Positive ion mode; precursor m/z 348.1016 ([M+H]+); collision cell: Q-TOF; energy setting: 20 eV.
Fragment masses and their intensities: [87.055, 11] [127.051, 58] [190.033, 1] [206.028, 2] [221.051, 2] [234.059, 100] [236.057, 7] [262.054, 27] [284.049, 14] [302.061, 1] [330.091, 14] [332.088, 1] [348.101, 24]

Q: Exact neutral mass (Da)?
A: 347.0940
Q: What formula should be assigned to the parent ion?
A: C16H18N3O4S+
Q: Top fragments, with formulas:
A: 262.054 C13H12NO3S+, 234.059 C12H12NO2S+, 127.051 C5H7N2O2+
Q: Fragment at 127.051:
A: C5H7N2O2+
Q: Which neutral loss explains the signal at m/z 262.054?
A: C3H6N2O
Q: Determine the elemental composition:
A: C16H17N3O4S
Q: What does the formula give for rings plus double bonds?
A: 10
Q: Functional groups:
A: ester; amide; aniline nitrogen; urea; benzene ring; thiophene
Q: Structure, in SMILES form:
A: CCOC(=O)c1cc2cc(NCC(=O)N3CCNC3=O)ccc2s1
